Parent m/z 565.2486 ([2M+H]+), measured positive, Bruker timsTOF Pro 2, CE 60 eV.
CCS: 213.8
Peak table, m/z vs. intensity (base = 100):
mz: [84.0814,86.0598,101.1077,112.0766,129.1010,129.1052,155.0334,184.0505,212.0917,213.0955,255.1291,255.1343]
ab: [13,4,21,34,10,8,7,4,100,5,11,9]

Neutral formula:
C11H17F3N2O3
Annotated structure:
CC1C(=O)NCCCN1C(=O)CCOCC(F)(F)F
What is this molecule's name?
3-methyl-4-[3-(2,2,2-trifluoroethoxy)propanoyl]-1,4-diazepan-2-one
